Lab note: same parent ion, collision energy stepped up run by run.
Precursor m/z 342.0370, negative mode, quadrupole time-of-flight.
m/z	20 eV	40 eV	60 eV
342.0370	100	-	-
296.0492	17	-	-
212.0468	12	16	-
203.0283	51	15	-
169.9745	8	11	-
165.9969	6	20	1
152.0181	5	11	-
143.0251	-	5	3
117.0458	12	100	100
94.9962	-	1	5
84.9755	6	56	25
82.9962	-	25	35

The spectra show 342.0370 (C16H12N3O2S2-) as the strongest signal at low energy, with 117.0458 (C7H5N2-) taking its place at high energy.
{"adduct": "[M-H]-", "fragments": "296.0492 C15H10N3O2S-; 212.0468 C11H6N3O2-; 203.0283 C10H7N2OS-; 169.9745 C6H4NOS2-; 165.9969 C7H4NO2S-; 152.0181 C7H6NOS-; 117.0458 C7H5N2-; 84.9755 C3HOS-", "formula": "C16H13N3O2S2", "smiles": "N1(C(=O)c2cccs2)CSCC1C(=O)Nc1ccc(C#N)cc1", "name": "N-(4-cyanophenyl)-3-(thiophene-2-carbonyl)-1,3-thiazolidine-4-carboxamide"}
